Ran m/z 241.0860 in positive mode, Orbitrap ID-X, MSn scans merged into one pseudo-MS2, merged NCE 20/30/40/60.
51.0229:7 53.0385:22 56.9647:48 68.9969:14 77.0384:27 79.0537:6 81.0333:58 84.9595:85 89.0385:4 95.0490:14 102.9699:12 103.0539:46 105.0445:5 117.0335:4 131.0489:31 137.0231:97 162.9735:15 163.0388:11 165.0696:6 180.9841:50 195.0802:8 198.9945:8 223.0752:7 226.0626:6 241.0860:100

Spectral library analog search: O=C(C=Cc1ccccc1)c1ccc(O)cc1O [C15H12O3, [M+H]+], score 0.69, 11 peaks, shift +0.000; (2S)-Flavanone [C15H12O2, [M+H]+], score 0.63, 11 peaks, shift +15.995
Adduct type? [M+H]+
Formula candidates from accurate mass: C15H12O3 (+0.3 ppm), C13H14F2S (+1.2 ppm), C8H18ClN2O2P (-3.0 ppm), C10H13ClN4O (+3.9 ppm), C9H13N4O2P (+4.6 ppm); 12 CHNOPSFCl formulas within 5 ppm
Molecular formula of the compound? C15H12O3
Determine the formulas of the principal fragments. 137.0231 C7H5O3+; 103.0539 C8H7+; 81.0333 C5H5O+
Class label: Flavonoids
NP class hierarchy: Shikimates and Phenylpropanoids; Flavonoids
Compound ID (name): 7-hydroxyflavanone
What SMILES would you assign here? C1C(=O)c2ccc(O)cc2OC1c1ccccc1
Known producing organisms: Virola surinamensis, Zuccagnia punctata, Muntingia calabura, among others
